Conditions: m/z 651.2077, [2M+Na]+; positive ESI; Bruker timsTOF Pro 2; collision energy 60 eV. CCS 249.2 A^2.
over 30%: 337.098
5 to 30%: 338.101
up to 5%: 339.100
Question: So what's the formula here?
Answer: C17H18N2O2S
Question: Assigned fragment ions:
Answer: 337.098 C17H18N2NaO2S+
